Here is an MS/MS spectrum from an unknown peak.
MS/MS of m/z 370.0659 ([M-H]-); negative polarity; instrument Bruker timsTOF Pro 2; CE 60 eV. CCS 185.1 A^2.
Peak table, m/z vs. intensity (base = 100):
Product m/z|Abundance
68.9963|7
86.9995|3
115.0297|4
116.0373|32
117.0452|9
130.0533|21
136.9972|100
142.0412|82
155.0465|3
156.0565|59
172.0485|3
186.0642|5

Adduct [M-H]- -> M = 370.0659 + 1.0073 = 371.0732 Da
Accurate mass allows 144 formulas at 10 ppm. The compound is C15H12F3N3O5 (+0.7 ppm, 10 rings plus double bonds).
MS2 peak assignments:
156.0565 C9H6N3-, loss of C6H5F3O5
142.0412 C8H4N3-, loss of C7H7F3O5
136.9972 C3F3N2O-, loss of C12H11NO4
130.0533 C8H6N2-, loss of C7H5F3NO5
116.0373 C4H6NO3-, loss of C11H5F3N2O2
Result: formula C15H12F3N3O5, SMILES c1cc(C(=O)N2CCOC(C(=O)O)C2)ccc1-c1noc(C(F)(F)F)n1
Stereoisomers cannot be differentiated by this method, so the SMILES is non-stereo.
